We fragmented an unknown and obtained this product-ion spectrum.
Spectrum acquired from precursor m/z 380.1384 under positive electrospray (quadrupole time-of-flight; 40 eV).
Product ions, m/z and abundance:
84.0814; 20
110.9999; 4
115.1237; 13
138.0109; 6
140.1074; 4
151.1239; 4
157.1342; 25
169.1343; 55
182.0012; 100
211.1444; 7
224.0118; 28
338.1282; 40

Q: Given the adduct [M+H]+, what is the neutral mass? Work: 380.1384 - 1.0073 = 379.1311 Da.
Accurate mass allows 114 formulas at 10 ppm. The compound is C18H22ClN3O4 (+3.3 ppm, 9 rings plus double bonds).
Can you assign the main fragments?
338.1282 C16H21ClN3O3+, loss of ketene (C2H2O)
224.0118 C10H7ClNO3+, loss of C8H16N2O
182.0012 C8H5ClNO2+, loss of C10H18N2O2
169.1343 C9H17N2O+, loss of C9H6ClNO3
157.1342 C8H17N2O+, loss of C10H6ClNO3
115.1237 C6H15N2+, loss of C12H8ClNO4
84.0814 C5H10N+, loss of C13H13ClN2O4
Substructure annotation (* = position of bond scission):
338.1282 *N1CCC(CN(C)C(=O)CCn2c(=O)oc3cc(Cl)ccc32)C1
224.0118 *C(=O)CCn1c(=O)oc2cc(Cl)ccc21
182.0012 *Cn1c(=O)oc2cc(Cl)ccc21
169.1343 *CCC(=O)N(C)CC1CCN(*)C1
Our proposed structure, CC(=O)N1CCC(CN(C)C(=O)CCn2c(=O)oc3cc(Cl)ccc32)C1, matches the formula C18H22ClN3O4.
